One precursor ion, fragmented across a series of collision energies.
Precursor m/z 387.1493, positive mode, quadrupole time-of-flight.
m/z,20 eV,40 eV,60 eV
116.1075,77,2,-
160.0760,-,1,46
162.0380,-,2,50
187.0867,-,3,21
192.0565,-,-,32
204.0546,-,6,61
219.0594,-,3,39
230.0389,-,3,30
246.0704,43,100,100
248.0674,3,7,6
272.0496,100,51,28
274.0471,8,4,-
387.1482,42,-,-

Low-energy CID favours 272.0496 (C13H10N3O2S+), whereas high-energy CID favours 246.0704 (C12H12N3OS+).
{"adduct": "[M+H]+", "fragments": "272.0496 C13H10N3O2S+, 246.0704 C12H12N3OS+, 230.0389 C11H8N3OS+, 116.1075 C6H14NO+", "formula": "C19H22N4O3S", "smiles": "CC(NC(=O)Nc1nc(-c2ccc3c(c2)CCC(=O)N3)cs1)C1CCOC1"}
